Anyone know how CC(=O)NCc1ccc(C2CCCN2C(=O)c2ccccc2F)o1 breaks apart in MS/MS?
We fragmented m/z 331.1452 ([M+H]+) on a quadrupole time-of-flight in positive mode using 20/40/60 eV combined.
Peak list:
123.0249 999
192.0826 237
133.0652 202
272.1090 183
95.0297 146
105.0703 79
140.0513 67
260.1088 62
289.1349 37
149.0844 29
79.0551 28
121.0653 27
103.0547 24
77.0392 21
75.0237 20
CCS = 168.2
